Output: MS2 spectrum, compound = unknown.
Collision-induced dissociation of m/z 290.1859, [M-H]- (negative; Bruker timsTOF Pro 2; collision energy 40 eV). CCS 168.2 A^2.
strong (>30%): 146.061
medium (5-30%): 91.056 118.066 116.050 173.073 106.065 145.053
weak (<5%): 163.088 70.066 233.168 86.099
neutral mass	291.1947
precursor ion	C16H24N3O2-
formula	C16H25N3O2
rdbe	6
smiles	CCC(C)(C)NC(=O)CNc1cccc(C)c1C(=O)NC
